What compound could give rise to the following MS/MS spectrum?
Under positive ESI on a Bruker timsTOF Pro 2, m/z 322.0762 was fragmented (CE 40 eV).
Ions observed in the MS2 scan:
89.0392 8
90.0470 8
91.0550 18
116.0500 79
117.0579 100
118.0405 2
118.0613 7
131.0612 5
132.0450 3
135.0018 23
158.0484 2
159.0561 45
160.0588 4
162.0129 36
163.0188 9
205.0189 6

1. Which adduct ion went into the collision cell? [M+H]+
2. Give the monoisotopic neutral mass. 321.0684
3. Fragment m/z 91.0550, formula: C7H7+
4. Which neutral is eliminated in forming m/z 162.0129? C9H8N2O
5. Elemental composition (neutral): C16H11N5OS
6. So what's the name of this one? 2-(2-methylphenyl)-5-{pyrido[2,3-b]pyrazin-6-ylsulfanyl}-1,3,4-oxadiazole
7. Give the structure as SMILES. c1ccc(C)c(-c2nnc(Sc3ccc4nccnc4n3)o2)c1
